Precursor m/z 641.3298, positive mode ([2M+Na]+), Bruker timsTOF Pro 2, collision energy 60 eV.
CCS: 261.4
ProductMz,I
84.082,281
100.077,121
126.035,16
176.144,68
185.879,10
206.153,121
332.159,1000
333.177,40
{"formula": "C15H23N3O4", "fragments": "332.159 C15H23N3NaO4+; 100.077 C5H10NO+; 84.082 C5H10N+", "smiles": "Cc1noc(COC2CN(C(=O)C3OCCC3C(C)C)C2)n1"}
